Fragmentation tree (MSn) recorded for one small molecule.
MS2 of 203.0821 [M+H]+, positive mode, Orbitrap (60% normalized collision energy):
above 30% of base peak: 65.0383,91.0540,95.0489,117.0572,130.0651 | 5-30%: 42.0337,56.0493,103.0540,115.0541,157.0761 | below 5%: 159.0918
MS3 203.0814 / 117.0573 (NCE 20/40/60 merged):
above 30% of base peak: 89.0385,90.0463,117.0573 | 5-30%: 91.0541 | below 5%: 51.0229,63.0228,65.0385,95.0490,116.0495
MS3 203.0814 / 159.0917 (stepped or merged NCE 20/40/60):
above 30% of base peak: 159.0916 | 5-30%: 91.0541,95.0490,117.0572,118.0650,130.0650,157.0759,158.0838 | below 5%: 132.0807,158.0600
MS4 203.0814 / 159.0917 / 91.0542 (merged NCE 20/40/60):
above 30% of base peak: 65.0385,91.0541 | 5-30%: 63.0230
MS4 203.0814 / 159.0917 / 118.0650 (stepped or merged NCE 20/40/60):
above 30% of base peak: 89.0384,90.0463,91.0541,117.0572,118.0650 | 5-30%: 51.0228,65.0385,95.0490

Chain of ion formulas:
C11H11N2O2+, minus CO2 gives C10H11N2+, minus C2H3N gives C8H8N+
1. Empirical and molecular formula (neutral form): C11H10N2O2
2. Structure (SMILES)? Cc1cnn(-c2ccc(C(=O)O)cc2)c1
3. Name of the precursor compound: 4-(4-methyl-1H-pyrazol-1-yl)benzoic acid
